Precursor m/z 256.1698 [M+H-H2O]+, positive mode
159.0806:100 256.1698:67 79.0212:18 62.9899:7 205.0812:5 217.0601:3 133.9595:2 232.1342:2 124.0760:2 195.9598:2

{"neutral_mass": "273.1729", "formula": "C17H23NO2", "fragments": "159.0806 C11H11O+", "smiles": "CC1(O)CCCN(C(=O)c2ccc3c(c2)CCCC3)C1", "instrument": "Orbitrap ID-X", "collision_energy": "NCE 20"}
